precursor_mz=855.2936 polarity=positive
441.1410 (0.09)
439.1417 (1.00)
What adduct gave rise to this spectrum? [2M+Na]+
Predicted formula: C20H24N4O4S
Which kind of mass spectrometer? Bruker timsTOF Pro 2
CE: 20 eV
CCS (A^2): 275.9
